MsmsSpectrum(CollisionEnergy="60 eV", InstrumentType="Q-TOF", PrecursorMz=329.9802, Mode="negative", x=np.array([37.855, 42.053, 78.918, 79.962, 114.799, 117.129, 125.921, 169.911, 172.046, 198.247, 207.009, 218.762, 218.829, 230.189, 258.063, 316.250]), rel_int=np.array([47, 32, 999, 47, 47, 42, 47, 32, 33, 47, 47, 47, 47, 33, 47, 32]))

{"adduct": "[M-H]-", "neutral_mass": "330.9878", "formula": "C12H14BrNO3S", "diagnostic_ions": "78.918 = bromide", "groups": "carboxylic acid, amide, pyrrolidine, thiophene, aryl bromide", "smiles": "CC(C(=O)N1CCC(C(=O)O)C1)c1ccc(Br)s1"}
